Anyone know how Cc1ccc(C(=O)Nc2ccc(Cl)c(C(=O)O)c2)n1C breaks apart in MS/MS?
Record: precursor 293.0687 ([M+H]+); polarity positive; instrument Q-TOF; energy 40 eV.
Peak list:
**S (above 30% of base peak)** 122.0602; 96.0811
**M (5-30%)** 81.0579; 94.0657; 80.0498; 170.0003
**W (below 5%)** 179.9846; 77.0391; 134.0243; 79.0546
Ion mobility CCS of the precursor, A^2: 228.2
